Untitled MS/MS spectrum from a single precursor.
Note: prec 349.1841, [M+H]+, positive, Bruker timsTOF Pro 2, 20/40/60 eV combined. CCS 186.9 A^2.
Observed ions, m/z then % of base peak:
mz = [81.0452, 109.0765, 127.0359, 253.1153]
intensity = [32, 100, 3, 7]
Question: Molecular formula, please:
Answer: C18H22F2N4O
Question: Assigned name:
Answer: 1-[(2,4-difluorophenyl)methyl]-3-{[(1-ethyl-1H-pyrazol-4-yl)methyl]amino}piperidin-2-one
Question: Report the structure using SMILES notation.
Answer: CCn1cc(CNC2CCCN(Cc3ccc(F)cc3F)C2=O)cn1
